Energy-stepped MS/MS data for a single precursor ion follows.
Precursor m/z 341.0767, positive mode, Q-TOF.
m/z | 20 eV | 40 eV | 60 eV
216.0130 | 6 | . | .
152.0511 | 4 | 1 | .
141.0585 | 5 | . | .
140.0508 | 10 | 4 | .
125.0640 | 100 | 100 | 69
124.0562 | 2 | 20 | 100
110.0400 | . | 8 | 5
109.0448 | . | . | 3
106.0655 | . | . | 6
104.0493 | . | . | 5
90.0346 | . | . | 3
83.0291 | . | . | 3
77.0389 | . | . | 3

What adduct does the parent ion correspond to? [M+H]+
Assigned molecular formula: C15H14F2N2O3S
Predicted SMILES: CC(=O)Nc1cc(S(=O)(=O)Nc2cc(C)ccc2F)ccc1F
Which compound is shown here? N-{2-fluoro-5-[(2-fluoro-5-methylphenyl)sulfamoyl]phenyl}acetamide
